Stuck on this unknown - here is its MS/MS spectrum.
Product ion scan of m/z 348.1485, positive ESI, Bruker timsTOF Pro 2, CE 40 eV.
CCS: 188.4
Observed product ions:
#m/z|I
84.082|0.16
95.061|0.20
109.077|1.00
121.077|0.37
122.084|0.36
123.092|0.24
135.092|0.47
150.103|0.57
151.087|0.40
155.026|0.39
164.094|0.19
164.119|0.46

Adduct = [M+H]+
Formula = C18H22ClN3O2
Smiles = c1nn(C)cc1C1CCN(C(=O)COc2cc(C)ccc2Cl)CC1
